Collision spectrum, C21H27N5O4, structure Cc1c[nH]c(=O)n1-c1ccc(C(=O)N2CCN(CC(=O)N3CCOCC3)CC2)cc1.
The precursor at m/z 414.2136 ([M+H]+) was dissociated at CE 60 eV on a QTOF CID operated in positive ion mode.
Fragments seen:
strong (>30%): 201.067 [C11H9N2O2+] 173.072 [C10H9N2O+]
medium (5-30%): 145.077 [C9H9N2+] 130.065 [C9H8N+] 132.045 [C8H6NO+] 118.065 [C8H8N+]
weak (<5%): 158.048 146.060 [C9H8NO+]
CCS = 215.9
